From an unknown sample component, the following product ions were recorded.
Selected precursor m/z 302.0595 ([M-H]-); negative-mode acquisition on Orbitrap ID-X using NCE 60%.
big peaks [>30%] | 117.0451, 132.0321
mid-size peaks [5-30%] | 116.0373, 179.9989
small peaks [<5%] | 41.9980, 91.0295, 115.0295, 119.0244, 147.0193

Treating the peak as [M-H]- leaves a neutral of 302.0595 + 1.0073 = 303.0668 Da.
Mass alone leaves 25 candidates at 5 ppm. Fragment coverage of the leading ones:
C8H14N7O2PS +0.2 ppm, 100%
C11H11F2N3O5 +0.3 ppm, 97%
C9H14ClN7OS -0.4 ppm, 100%
C14H13N3O3S -3.3 ppm, 100%
Tie-break: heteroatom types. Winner C14H13N3O3S (-3.3 ppm, RDBE 10); runner-up C8H14N7O2PS needs more element kinds.
Interpreting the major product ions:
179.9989 C7H4N2O2S-, loss of C7H8NO
117.0451 C7H5N2-, loss of C7H7NO3S
116.0373 C7H4N2-, loss of C7H8NO3S
115.0295 C7H3N2-, loss of C7H9NO3S
These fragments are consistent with N-(2-methoxyphenyl)-1H-pyrrolo[2,3-b]pyridine-3-sulfonamide, C14H13N3O3S (COc1ccccc1NS(=O)(=O)c1c[nH]c2ncccc12).
